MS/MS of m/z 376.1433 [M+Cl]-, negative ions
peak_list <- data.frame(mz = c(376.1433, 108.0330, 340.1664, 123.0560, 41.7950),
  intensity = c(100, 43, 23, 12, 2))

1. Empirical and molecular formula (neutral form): C19H23N3O3
2. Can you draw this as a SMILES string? c1cc(NC(=O)NC(CC2CCOC2)c2ccccc2)cnc1OC
3. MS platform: Orbitrap ID-X
4. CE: stepped or merged NCE 15/20/60
